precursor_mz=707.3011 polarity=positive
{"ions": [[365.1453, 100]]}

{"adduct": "[2M+Na]+", "formula": "C17H21F3N2O2", "precursor_ion": "C34H42F6N4NaO4+", "rdbe": "7", "instrument": "Bruker timsTOF Pro 2", "collision_energy": "40 eV", "ccs": "254.7"}
